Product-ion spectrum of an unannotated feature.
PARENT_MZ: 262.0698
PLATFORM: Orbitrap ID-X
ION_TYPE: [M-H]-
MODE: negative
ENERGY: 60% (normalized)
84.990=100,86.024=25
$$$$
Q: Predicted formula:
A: C11H12F3NO3
Q: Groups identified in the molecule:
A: carboxylic acid; primary amine; benzene ring; trifluoromethyl
Q: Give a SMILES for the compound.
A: CC(N)(Cc1ccc(OC(F)(F)F)cc1)C(=O)O
